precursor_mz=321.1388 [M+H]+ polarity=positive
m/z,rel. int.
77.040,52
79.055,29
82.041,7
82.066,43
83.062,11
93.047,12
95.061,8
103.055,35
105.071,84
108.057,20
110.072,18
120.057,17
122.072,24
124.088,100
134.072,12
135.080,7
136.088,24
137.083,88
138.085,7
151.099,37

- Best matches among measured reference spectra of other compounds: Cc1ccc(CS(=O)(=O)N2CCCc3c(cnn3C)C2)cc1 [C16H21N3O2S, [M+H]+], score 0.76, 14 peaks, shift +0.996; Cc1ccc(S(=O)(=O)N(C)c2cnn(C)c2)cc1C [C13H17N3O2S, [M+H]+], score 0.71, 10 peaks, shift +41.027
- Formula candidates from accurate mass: C16H26Cl2O2 (+1.7 ppm), C15H20N4O2S (+2.6 ppm), C12H24ClF3N2S (+4.5 ppm), C7H16F4N8O2 (-5.3 ppm), C10H18F2N8S (-8.7 ppm); 48 CHNOPSFCl formulas within 10 ppm
- Elemental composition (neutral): C15H20N4O2S
- What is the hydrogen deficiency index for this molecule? 8
- Structure, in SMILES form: c1ccccc1CCS(=O)(=O)NCc1nnc(C2CC2)n1C
- MS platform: Bruker timsTOF Pro 2
- CE: 60 eV
- CCS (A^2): 174.3
